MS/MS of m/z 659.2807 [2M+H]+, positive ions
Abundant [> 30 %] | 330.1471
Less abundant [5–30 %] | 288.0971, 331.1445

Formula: C17H19N3O4
Rdbe: 10
Name: 5-{6-[(propan-2-yl)amino]pyridine-3-carbonyl}-4H,5H,6H,7H-furo[3,2-c]pyridine-4-carboxylic acid
Smiles: CC(C)Nc1ccc(C(=O)N2CCc3occc3C2C(=O)O)cn1
Instrument: Bruker timsTOF Pro 2
Collision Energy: 40 eV
Ccs: 259.5
